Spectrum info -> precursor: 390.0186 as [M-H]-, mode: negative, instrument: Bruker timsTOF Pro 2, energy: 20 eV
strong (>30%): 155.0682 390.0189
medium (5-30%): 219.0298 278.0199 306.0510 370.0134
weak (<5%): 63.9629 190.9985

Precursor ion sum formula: C16H12ClF3NO3S-. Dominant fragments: 370.0134 C16H11ClF2NO3S-, 219.0298 C9H9F2O2S-. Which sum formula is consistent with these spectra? C16H13ClF3NO3S. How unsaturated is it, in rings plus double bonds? 9. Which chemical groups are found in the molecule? amide, benzene ring, aryl fluoride, aryl chloride. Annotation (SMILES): CC(C(=O)Nc1ccc(Cl)cc1F)S(=O)(=O)Cc1ccc(F)c(F)c1.
